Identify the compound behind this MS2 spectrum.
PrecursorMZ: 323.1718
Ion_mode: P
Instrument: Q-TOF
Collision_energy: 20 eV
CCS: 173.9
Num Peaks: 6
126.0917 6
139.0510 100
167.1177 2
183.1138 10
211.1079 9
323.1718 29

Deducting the [M+H]+ adduct from the precursor gives 323.1718 - 1.0073 = 322.1645 Da.
Only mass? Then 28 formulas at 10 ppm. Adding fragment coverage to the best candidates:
C15H22N4O4 +1.3 ppm, 100%
C9H23N8O3P +4.5 ppm, 100%
C13H19FN8O -6.4 ppm, 100%
C13H21F3N4O2 +8.9 ppm, 100%
C11H18N10O2 +9.6 ppm, 100%
Fragments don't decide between C15H22N4O4 and C11H18N10O2 here. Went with C15H22N4O4 (+1.3 ppm, RDBE 7).
Top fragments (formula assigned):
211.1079 C10H15N2O3+, loss of C5H8N2O
183.1138 C9H15N2O2+, loss of C6H8N2O2
139.0510 C6H7N2O2+, loss of C9H16N2O2
126.0917 C7H12NO+, loss of C8H11N3O3
The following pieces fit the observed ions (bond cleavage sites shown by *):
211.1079 *C(=O)N1CC2COCCC2(C(=O)NC)C1
183.1138 *N1CC2COCCC2(C(=O)NC)C1
139.0510 *C(=O)c1cnn(C)c1OC
126.0917 *N1CC2COCCC2(*)C1
Result: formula C15H22N4O4, SMILES O1CCC2(C(=O)NC)CN(C(=O)c3cnn(C)c3OC)CC2C1
